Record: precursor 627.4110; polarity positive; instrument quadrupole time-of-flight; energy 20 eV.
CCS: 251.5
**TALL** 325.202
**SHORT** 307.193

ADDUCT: [2M+Na]+
FORMULA: C17H26N4O
